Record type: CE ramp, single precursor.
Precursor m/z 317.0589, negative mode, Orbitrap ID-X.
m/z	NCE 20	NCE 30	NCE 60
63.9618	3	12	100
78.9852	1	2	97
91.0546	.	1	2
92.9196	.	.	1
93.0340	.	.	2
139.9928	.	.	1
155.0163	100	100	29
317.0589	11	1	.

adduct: [M-H]-
fragments: 78.9852 CH3O2S-, 63.9618 O2S-
formula: C15H14N2O4S
smiles: Cc1oc(NC(=O)CS(=O)(=O)c2ccccc2)c(C#N)c1C
